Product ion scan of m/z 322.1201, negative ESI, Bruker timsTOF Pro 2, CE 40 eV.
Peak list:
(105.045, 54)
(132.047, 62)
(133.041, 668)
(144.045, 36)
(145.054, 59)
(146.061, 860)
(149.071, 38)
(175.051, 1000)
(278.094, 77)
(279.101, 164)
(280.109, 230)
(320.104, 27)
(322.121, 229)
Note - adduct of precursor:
[M-H]-
Provide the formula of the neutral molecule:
C18H17N3O3
Structure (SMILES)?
c1cc(NC(=O)c2ccc3c(c2)CCC(=O)N3)ccc1NC(C)=O
What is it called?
N-(4-acetamidophenyl)-2-oxo-1,2,3,4-tetrahydroquinoline-6-carboxamide
